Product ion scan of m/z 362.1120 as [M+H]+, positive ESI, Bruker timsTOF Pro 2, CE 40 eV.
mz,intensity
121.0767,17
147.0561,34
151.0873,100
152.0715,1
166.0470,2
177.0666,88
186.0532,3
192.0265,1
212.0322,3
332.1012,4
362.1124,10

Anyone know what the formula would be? C18H14F3N3O2
Which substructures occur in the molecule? amide; benzene ring; pyridine; indole; trifluoromethyl
Which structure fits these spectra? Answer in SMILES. O=C(Nc1cnc2c(c1)COCC2)c1cc2ccc(C(F)(F)F)cc2[nH]1
